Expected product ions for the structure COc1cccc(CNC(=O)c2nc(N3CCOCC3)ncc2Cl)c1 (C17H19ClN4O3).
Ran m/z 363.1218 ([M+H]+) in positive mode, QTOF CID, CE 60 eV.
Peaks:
mz,intensity,formula
65.0388,7,C5H5+
77.0389,27,C6H5+
78.0467,21,C6H6+
91.0549,96,C7H7+
106.0417,12,
121.0657,100,C8H9O+
127.0064,3,
CCS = 190.4
